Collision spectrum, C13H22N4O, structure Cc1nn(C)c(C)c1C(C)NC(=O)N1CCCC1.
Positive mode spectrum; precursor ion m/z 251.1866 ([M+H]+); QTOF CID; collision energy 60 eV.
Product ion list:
70.0286	461	C3H4NO+
70.0653	147	C4H8N+
80.0499	512	C5H6N+
81.0567	363	C5H7N+
82.0650	192	C5H8N+
94.0655	214	C6H8N+
95.0615	171	C5H7N2+
107.0605	177	C6H7N2+
111.0921	999	C6H11N2+
121.0761	479	C7H9N2+
122.0838	353	C7H10N2+
137.1079	744	C8H13N2+
Collision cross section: 162.2
